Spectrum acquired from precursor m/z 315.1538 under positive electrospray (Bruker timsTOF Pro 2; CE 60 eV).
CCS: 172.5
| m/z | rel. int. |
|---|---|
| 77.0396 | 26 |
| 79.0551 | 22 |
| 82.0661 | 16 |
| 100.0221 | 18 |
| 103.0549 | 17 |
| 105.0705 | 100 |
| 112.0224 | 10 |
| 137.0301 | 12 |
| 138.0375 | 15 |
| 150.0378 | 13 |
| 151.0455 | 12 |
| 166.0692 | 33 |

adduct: [M+H]+
neutral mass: 314.1453
formula: C18H22N2OS
rdbe: 9
name: 1-[4-(5-methyl-1,3-thiazol-2-yl)piperidin-1-yl]-2-(2-methylphenyl)ethan-1-one
smiles: Cc1cnc(C2CCN(C(=O)Cc3ccccc3C)CC2)s1
